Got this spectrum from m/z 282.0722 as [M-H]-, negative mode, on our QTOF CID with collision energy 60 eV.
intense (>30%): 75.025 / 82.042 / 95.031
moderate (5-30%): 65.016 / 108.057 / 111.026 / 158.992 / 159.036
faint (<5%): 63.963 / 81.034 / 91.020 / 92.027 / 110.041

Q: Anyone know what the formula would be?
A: C12H14FN3O2S
Q: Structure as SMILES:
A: CC(C)n1nccc1NS(=O)(=O)c1cccc(F)c1
